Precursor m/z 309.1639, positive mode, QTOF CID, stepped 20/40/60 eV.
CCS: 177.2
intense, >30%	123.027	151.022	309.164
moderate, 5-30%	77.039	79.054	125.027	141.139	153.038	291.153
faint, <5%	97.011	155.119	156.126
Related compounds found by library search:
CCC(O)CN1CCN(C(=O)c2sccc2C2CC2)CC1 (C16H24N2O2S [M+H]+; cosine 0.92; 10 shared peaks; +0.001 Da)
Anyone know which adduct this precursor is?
[M+H]+
Neutral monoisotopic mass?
308.1558
Formula:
C16H24N2O2S
Rings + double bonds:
6
What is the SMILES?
c1(C(=O)N2CCN(CC(C)(C)O)CC2)sccc1C1CC1
Exam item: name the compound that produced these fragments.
1-[4-(3-cyclopropylthiophene-2-carbonyl)piperazin-1-yl]-2-methylpropan-2-ol
